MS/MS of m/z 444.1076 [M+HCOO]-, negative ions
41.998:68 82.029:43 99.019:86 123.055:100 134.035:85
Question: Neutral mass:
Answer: 399.1098
Question: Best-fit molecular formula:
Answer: C19H18ClN5O3
Question: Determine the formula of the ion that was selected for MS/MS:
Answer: C20H19ClN5O5-
Question: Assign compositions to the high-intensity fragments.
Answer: 41.998 CNO-
Question: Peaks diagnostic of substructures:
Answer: 41.998 = cyanate
Question: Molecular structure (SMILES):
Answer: Cc1nn(CC(=O)NCCc2c[nH]c3ccc(Cl)cc23)c(=O)c2noc(C)c12
Question: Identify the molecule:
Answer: N-[2-(5-CHLORO-1H-INDOL-3-YL)ETHYL]-2-{3,4-DIMETHYL-7-OXO-6H,7H-[1,2]OXAZOLO[3,4-D]PYRIDAZIN-6-YL}ACETAMIDE
Question: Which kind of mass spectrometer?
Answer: Orbitrap ID-X
Question: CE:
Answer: NCE 60
